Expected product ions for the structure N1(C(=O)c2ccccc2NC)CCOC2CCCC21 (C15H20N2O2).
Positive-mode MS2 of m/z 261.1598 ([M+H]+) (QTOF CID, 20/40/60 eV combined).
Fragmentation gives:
77.0385[0.18] C6H5+,79.0540[0.07] C6H7+,89.0387[0.02] C7H5+,91.0544[0.11] C7H7+,106.0654[0.15] C7H8N+,116.0499[0.15] C8H6N+,134.0605[1.00] C8H8NO+,261.1600[0.03] C15H21N2O2+
CCS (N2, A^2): 160.9
